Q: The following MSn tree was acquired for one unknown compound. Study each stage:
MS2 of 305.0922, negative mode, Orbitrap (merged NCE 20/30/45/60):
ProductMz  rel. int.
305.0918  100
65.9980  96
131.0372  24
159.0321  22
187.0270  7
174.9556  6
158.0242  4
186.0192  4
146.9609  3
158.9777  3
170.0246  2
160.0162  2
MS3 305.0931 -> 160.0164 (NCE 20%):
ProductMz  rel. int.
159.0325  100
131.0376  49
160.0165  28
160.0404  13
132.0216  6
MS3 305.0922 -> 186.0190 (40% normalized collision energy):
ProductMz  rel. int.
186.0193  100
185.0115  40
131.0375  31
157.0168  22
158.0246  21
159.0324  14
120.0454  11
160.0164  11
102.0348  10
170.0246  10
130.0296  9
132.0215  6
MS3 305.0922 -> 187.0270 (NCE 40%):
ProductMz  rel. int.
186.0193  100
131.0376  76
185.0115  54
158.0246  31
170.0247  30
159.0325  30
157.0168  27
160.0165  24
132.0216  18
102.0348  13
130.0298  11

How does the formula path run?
C18H13N2O3- -(C9H9N2)-> C9H4O3-
C18H13N2O3- -(C8H9N)-> C10H4NO3-
C18H13N2O3- -(C8H8N)-> C10H5NO3-
adduct: [M-H]-
formula: C18H14N2O3
class: Hydroxycinnamic acids and derivatives
smiles: N#CC(=Cc1ccc(O)c(O)c1)C(=O)N1CCc2ccccc21
name: Tyrphostin AG 528
